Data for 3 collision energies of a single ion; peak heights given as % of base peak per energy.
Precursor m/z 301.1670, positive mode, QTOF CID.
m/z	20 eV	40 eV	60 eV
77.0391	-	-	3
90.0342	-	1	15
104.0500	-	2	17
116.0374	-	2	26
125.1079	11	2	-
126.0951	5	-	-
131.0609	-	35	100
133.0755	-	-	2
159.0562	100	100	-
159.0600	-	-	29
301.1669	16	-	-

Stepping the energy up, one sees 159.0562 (C9H7N2O+) lose its lead to 131.0609 (C8H7N2+).
Q: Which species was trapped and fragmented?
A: [M+H]+
Q: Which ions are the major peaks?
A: 159.0562 C9H7N2O+, 131.0609 C8H7N2+, 125.1079 C7H13N2+, 116.0374 C7H4N2+, 90.0342 C6H4N+
Q: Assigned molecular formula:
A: C16H20N4O2
Q: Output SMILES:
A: CC(CN1CCCC1=O)NC(=O)c1ccc2c(c1)ncn2C
